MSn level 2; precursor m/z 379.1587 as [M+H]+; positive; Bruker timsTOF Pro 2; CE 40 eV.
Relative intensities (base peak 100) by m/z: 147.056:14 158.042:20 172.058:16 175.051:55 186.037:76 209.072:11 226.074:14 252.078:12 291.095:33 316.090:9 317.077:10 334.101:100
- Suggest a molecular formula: C18H20F2N4O3
- Molecular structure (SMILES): CN(C)Cc1ccc(C(N)=O)cc1NC(=O)c1ccnc(OCC(F)F)c1
